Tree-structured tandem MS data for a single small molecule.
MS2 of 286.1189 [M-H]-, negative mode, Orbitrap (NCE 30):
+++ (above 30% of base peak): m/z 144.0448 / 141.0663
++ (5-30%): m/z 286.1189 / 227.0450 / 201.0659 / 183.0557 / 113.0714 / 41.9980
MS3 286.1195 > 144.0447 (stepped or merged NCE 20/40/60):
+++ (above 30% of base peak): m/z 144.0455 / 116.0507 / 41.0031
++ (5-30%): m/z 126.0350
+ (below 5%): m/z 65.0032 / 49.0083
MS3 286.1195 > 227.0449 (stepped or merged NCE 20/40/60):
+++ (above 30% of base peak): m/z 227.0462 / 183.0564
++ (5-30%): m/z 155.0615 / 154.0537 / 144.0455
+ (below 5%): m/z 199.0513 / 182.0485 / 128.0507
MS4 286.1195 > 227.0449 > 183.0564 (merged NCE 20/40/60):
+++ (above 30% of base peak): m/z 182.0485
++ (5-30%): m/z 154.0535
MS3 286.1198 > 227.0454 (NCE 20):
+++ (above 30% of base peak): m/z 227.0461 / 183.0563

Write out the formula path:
C15H16N3O3- -(C6H10N2O2)-> C9H6NO-
C15H16N3O3- -(C3H9N)-> C12H7N2O3- -(CO2)-> C11H7N2O-
Q: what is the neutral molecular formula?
C15H17N3O3
Suggested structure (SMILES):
CC(C)NC(=O)CNC(=O)c1ccnc(-c2ccco2)c1
